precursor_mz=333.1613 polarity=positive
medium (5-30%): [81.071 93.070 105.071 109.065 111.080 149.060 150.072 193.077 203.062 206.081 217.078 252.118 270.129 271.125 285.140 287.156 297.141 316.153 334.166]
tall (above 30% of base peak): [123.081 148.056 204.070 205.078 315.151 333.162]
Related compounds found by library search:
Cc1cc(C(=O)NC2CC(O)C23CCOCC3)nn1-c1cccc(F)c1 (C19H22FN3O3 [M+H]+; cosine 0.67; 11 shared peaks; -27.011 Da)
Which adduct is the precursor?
[M+H]+
Candidate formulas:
C11H21FN8OS (-0.9 ppm), C18H21FN2O3 (+1.2 ppm), C12H22FN6O2P (+4.3 ppm), C26H20 (-7.5 ppm), C15H25FN2O3S (-8.9 ppm); 51 CHNOPSFCl formulas within 10 ppm
What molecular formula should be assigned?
C18H21FN2O3
What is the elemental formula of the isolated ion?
C18H22FN2O3+
Interpreted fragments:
315.151 C18H20FN2O2+; 205.078 C11H10FN2O+; 148.056 C9H7FN+
Top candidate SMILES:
O=C(Cn1ccc2ccc(F)cc21)NC1CC(O)C12CCOCC2
Assigned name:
2-(6-fluoro-1H-indol-1-yl)-N-[(1R,3R)-3-hydroxy-7-oxaspiro[3.5]nonan-1-yl]acetamide
Instrument:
Bruker timsTOF Pro 2
Energy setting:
20 eV
CCS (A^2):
172.6
